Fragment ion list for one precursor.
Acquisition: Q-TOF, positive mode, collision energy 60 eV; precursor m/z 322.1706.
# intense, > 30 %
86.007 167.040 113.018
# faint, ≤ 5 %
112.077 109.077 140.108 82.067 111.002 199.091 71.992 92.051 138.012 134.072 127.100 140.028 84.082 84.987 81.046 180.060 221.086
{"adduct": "[M+H]+", "neutral_mass": "321.1623", "precursor_ion": "C15H24N5OS+", "formula": "C15H23N5OS", "smiles": "Cc1cn2nc(N3CCC(N4CCOC(C)C4)CC3)sc2n1"}
